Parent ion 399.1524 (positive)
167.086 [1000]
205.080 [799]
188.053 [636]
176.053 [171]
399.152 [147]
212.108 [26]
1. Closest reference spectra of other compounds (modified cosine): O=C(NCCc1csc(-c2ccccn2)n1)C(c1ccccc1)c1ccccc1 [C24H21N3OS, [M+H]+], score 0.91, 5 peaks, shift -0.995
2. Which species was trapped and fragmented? [M+H]+
3. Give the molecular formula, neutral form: C25H22N2OS
4. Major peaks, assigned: 205.080 C11H13N2S+; 188.053 C11H10NS+; 176.053 C10H10NS+; 167.086 C13H11+
5. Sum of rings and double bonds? 16
6. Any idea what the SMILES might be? O=C(NCCc1csc(-c2ccccc2)n1)C(c1ccccc1)c1ccccc1
7. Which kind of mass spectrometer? Orbitrap ID-X
8. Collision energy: NCE 30%
